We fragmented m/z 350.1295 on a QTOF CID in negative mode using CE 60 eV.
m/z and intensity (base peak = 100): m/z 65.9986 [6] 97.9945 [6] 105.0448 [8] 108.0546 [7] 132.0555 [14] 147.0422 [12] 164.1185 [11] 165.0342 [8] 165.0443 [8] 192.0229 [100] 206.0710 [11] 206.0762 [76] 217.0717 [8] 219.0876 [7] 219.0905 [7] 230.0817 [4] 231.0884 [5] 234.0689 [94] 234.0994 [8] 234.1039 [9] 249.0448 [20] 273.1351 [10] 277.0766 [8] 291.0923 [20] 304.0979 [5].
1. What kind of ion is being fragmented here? [M-H]-
2. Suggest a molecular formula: C15H21N5O3S
3. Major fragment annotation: 291.0923 C13H15N4O2S-, 277.0766 C12H13N4O2S-, 249.0448 C10H9N4O2S-, 219.0876 C10H11N4O2-, 217.0717 C10H9N4O2-
4. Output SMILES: CCCn1c(=O)n(C)c(=O)c2c(SCC(N)=O)nc(C(C)C)nc21
